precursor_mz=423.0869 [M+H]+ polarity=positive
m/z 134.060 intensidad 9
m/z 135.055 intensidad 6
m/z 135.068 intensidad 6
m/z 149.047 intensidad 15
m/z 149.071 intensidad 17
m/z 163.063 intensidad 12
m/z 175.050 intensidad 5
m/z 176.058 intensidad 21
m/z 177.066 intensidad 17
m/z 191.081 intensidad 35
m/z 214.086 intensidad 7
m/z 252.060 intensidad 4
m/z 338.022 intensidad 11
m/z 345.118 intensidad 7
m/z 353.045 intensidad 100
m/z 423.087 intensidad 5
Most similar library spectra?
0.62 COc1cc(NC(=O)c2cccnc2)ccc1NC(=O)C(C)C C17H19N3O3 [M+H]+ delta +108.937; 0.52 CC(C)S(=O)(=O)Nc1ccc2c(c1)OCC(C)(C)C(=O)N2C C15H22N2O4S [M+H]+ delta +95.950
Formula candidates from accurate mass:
C20H20Cl2N2O4 (-0.9 ppm), C17H16FN4O6P (+1.1 ppm), C11H22Cl2FN6O4P (-1.2 ppm), C10H20ClFN6O7S (+2.2 ppm), C18H18N2O8S (+2.9 ppm); 147 CHNOPSFCl formulas within 5 ppm
Which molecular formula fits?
C20H20Cl2N2O4
Fragment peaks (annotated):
353.045 C16H15Cl2N2O3+; 191.081 C10H11N2O2+; 176.058 C9H8N2O2+
Structure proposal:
c1(Cl)ccc(OCC(=O)Nc2ccc3c(c2)OCC(C)(C)C(=O)N3C)c(Cl)c1
Instrument:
Orbitrap ID-X, MSn scans merged into one pseudo-MS2
Which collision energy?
NCE 20/30/40/60 merged
